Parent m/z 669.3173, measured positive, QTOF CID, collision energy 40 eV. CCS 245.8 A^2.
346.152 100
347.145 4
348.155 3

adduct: [2M+Na]+
neutral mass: 323.1634
formula: C19H21N3O2
precursor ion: C38H42N6NaO4+
rdbe: 11
